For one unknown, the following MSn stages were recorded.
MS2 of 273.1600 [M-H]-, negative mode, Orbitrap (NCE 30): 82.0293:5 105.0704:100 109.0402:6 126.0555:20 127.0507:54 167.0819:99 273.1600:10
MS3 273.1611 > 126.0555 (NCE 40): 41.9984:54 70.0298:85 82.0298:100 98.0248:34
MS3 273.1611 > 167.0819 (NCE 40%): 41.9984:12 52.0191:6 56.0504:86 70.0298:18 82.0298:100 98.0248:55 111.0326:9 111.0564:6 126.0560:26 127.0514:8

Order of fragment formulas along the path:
C16H21N2O2- -(C10H13N)-> C6H8NO2-
C16H21N2O2- -(C8H10)-> C8H11N2O2-
{"formula": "C16H22N2O2", "smiles": "c1cccc(CC(C)(C)NC(=O)C2CCC(=O)N2)c1C"}
